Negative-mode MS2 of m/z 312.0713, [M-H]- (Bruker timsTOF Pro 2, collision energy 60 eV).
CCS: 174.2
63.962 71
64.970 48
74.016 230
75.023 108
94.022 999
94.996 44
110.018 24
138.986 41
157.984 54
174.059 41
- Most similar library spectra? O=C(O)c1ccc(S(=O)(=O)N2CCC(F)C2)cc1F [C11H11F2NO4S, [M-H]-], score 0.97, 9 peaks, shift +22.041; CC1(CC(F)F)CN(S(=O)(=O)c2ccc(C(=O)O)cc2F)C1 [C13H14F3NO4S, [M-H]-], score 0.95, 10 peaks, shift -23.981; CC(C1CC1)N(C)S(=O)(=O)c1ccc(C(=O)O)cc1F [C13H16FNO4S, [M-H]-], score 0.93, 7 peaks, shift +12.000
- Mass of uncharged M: 313.0784
- Which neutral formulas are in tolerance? C14H16FNO4S (+0.5 ppm), C9H19N3O5S2 (+6.3 ppm), C18H8FN5 (+7.0 ppm), C12H19ClF2NO2P (-7.7 ppm), C10H12FN7O2S (+9.1 ppm); 50 CHNOPSFCl formulas within 10 ppm
- Predicted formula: C14H16FNO4S
- Proposed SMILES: O=C(O)c1ccc(S(=O)(=O)N2CC3CCCC3C2)c(F)c1
